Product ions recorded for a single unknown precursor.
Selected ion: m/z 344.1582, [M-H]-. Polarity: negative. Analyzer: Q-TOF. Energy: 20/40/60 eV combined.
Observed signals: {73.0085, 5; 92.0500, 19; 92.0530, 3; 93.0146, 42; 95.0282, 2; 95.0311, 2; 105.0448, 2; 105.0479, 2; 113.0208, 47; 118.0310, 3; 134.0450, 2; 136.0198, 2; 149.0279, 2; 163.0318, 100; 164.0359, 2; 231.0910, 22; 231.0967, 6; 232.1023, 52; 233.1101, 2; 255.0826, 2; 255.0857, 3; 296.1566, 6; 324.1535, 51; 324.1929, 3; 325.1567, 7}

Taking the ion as [M-H]-, the neutral mass is 344.1582 + 1.0073 = 345.1655 Da.
Of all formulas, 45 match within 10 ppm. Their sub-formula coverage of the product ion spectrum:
C19H21F2N3O +0.6 ppm, 90%
C17H26F2NO2P -4.2 ppm, 89%
C18H26ClF2NO -4.7 ppm, 88%
Checked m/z 105.0448 again - fits C6H5N2- under C19H21F2N3O, nothing fits under C17H26F2NO2P.
Fragment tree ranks C19H21F2N3O first (+0.6 ppm, RDBE 10).
Peak-by-peak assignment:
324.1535 C19H19FN3O-, loss of hydrogen fluoride (FH)
296.1566 C18H19FN3-, loss of CHFO
232.1023 C13H13FN2O-, loss of C6H7FN
163.0318 C8H4FN2O-, loss of C11H16FN
113.0208 C6H3F2-, loss of C13H17N3O
93.0146 C6H2F-, loss of C13H18FN3O
92.0500 C6H6N-, loss of C13H14F2N2O
We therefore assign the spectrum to c1cc(F)cc(CN(C(=O)NCc2cccnc2)C2CCCC2)c1F, a compound of formula C19H21F2N3O.
